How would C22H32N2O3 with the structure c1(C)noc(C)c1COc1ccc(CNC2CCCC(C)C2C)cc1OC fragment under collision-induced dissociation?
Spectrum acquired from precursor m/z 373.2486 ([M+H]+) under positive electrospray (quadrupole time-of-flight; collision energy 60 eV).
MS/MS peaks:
major at m/z 137.0603 [C8H9O2+]; 122.0367 [C7H6O2+].
moderate at m/z 110.0605 [C6H8NO+]; 94.0417 [C6H6O+]; 68.0497 [C4H6N+].
Ion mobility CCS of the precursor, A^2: 189.1
